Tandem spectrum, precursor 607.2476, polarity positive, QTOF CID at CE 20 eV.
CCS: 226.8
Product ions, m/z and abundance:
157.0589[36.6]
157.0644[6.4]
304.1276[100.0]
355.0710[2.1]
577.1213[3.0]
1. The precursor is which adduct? [2M+H]+
2. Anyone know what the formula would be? C13H16F3N3O2
3. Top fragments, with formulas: 157.0589 C4H8F3N2O+
4. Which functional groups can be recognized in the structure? amide; urea; benzene ring; trifluoromethyl
5. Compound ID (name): 2-{[(2-phenylethyl)carbamoyl]amino}-N-(2,2,2-trifluoroethyl)acetamide
6. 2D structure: O=C(CNC(=O)NCCc1ccccc1)NCC(F)(F)F
